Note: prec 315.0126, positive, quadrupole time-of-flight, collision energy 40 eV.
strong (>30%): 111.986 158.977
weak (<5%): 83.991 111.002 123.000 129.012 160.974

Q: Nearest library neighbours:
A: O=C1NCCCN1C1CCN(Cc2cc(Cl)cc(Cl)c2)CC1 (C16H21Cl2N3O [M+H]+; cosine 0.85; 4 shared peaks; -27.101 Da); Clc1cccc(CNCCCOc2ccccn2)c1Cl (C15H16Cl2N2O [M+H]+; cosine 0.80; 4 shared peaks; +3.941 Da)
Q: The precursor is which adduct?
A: [M+H]+
Q: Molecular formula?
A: C13H12Cl2N2OS
Q: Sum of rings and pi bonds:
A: 8
Q: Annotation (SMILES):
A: CC(CNC(=O)c1cscn1)c1c(Cl)cccc1Cl
